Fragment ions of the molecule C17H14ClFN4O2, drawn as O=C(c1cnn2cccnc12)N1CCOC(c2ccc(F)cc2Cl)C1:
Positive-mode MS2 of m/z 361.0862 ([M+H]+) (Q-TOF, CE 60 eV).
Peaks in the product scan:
**>30%** 146.0355 [C7H4N3O+]
**5-30%** 91.0299 118.0407
Ion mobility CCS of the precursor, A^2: 178.2
